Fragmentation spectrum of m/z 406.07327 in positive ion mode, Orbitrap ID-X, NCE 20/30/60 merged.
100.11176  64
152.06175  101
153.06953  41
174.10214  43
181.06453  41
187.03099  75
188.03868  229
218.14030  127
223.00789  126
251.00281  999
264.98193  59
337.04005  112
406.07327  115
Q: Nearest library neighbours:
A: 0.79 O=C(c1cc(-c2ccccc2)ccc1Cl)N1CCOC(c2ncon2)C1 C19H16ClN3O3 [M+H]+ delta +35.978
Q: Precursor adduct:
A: [M+H]+
Q: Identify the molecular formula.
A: C19H17Cl2N3O3
Q: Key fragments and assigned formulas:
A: 337.04005 C17H15Cl2O3+; 264.98193 C13H7Cl2O2+; 251.00281 C13H9Cl2O+; 223.00789 C12H9Cl2+; 187.03099 C12H8Cl+
Q: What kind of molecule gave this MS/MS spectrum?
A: Benzenoids > Benzene and substituted derivatives > Diphenylethers
Q: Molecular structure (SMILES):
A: CC1COC(Cn2cncn2)(c2ccc(Oc3ccc(Cl)cc3)cc2Cl)O1
Q: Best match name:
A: Difenoconazole
